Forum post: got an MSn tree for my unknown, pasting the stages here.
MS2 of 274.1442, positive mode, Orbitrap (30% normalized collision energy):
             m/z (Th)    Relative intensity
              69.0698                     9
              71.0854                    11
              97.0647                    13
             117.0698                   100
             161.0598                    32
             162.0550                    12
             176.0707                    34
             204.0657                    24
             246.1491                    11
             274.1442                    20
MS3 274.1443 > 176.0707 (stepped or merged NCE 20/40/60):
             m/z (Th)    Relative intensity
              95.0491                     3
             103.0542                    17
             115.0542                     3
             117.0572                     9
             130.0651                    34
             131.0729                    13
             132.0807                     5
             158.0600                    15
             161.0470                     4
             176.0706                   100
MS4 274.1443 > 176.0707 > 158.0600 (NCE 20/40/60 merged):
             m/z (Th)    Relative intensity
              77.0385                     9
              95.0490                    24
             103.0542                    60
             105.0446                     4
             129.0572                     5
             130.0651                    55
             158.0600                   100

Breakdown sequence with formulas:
C16H20NO3+ -(C6H10O)-> C10H10NO2+ -(H2O)-> C10H8NO+
Question: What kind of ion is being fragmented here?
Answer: [M+H]+
Question: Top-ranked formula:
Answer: C16H19NO3
Question: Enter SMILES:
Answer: CCC1(C(=O)N2CCc3c(cccc3C(=O)O)C2)CC1
